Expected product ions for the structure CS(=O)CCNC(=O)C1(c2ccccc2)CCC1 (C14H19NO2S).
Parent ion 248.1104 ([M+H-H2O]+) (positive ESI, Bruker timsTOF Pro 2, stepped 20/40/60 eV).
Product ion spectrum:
77.0385[3] [C6H5+], 91.0550[59] [C7H7+], 103.0554[37] [C8H7+], 116.0639[5], 117.0720[5], 128.0617[3] [C10H8+], 129.0690[3] [C10H9+], 131.0864[100] [C10H11+], 132.0939[5] [C10H12+]
